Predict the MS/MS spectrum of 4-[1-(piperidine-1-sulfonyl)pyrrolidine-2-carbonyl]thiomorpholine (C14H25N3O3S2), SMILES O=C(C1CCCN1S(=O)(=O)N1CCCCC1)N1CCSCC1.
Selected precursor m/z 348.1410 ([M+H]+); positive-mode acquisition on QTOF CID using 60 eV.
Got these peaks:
68.050 4
70.029 8
70.065 7
73.011 8
74.006 4
84.081 24
85.011 3
87.027 18
101.031 3
102.037 59
114.038 5
130.033 15
134.028 10
148.043 4
166.000 100
167.995 12
Ion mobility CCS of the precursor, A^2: 174.3
